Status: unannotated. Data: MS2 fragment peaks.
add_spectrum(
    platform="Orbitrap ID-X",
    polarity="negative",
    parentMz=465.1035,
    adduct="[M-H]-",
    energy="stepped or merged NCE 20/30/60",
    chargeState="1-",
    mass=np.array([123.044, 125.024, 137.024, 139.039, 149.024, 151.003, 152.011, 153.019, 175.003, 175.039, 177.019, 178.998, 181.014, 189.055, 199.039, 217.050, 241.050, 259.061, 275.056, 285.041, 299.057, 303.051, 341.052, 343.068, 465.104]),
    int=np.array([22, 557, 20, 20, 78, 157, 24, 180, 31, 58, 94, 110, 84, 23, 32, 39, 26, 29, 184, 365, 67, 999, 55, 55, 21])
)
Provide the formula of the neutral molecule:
C21H22O12
What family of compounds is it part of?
Phenylpropanoids and polyketides / Flavonoids
Translate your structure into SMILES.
Oc1cc(C2Oc3cc(OC4OC(CO)C(O)C(O)C4O)cc(O)c3C(=O)C2O)ccc1O
What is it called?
Taxifolin 7-glucoside
Source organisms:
Rhododendron prunifolium, Rhododendron bakeri
